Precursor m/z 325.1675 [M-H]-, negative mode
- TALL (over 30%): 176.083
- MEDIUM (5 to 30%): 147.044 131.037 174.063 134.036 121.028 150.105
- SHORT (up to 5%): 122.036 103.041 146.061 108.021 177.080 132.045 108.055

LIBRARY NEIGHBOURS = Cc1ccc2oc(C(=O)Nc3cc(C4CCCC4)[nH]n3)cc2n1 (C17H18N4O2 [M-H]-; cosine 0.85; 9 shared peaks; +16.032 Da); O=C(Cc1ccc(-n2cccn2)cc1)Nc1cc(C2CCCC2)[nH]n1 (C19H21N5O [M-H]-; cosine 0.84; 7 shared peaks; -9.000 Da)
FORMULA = C18H22N4O2
FRAGMENTS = 176.083 C9H10N3O-; 150.105 C8H12N3-; 147.044 C9H7O2-; 134.036 C6H4N3O-
RDBE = 10
SMILES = CC(=O)Nc1ccc(CC(=O)Nc2cc(C3CCCC3)[nH]n2)cc1
INSTRUMENT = Bruker timsTOF Pro 2
COLLISION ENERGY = 60 eV
CCS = 193.5
